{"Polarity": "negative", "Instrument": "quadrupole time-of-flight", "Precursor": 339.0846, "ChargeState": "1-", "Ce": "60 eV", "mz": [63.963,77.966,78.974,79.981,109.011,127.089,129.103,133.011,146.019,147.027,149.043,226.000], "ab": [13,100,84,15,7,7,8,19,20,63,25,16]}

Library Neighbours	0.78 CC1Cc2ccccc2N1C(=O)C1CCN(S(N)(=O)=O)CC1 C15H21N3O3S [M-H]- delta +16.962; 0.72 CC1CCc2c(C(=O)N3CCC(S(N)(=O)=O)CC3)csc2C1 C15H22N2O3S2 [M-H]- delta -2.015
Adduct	[M-H]-
Formula	C15H20N2O3S2
Fragments	149.043 C9H9S-; 147.027 C9H7S-; 146.019 C9H6S-; 78.974 HNO2S-; 77.966 NO2S-
Smiles	Cc1sc2ccccc2c1S(=O)(=O)NCCNC(=O)C(C)C
Name	2-methyl-N-[2-(2-methyl-1-benzothiophene-3-sulfonamido)ethyl]propanamide
